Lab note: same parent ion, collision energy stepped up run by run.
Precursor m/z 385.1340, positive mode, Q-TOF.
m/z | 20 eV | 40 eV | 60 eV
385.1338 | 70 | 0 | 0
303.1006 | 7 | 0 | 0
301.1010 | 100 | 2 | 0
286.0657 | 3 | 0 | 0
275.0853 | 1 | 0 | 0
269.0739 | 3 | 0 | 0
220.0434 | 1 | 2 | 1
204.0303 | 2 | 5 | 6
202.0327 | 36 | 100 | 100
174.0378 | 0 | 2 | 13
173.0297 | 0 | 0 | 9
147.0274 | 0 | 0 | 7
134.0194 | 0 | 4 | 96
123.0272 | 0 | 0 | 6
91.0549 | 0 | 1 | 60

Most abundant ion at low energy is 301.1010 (C16H17N2O2S+); at high energy it is 202.0327 (C11H8NOS+).
{"adduct": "[M+H]+", "fragments": "301.1010 C16H17N2O2S+, 202.0327 C11H8NOS+, 174.0378 C10H8NS+, 91.0549 C7H7+", "formula": "C19H20N4O3S", "smiles": "COC1CC(c2nnc(C)o2)N(C(=O)c2csc(Cc3ccccc3)n2)C1"}
